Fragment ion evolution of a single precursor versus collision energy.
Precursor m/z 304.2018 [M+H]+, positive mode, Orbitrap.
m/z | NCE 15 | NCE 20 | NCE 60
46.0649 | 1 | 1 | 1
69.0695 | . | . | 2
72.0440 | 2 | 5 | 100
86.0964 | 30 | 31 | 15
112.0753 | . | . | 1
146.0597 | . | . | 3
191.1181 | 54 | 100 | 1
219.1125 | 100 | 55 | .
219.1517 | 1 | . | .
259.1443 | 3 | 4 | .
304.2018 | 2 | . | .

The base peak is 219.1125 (C12H15N2O2+) when the collision energy is low and 72.0440 (C3H6NO+) when it is high.
Fragments	219.1125 C12H15N2O2+, 191.1181 C11H15N2O+, 86.0964 C5H12N+, 72.0440 C3H6NO+
Formula	C17H25N3O2
Smiles	c1ccccc1CC(NC(=O)N(C)C)C(=O)N1CCCCC1
